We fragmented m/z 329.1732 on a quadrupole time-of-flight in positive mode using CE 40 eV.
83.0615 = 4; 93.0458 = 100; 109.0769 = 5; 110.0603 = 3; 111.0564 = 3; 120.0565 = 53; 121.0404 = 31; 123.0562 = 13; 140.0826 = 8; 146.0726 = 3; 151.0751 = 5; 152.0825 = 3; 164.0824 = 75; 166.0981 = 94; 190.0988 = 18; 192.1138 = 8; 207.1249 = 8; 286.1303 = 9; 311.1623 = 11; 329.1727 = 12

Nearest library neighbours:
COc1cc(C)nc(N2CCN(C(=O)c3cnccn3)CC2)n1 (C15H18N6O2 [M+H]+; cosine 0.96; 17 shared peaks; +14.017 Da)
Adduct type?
[M+H]+
Anyone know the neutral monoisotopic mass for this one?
328.1648
Anyone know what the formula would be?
C16H20N6O2
Fragment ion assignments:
166.0981 C8H12N3O+, 164.0824 C8H10N3O+, 93.0458 C5H5N2+
Structure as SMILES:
COc1cc(C)nc(N2CCN(C(=O)c3cnc(C)cn3)CC2)n1
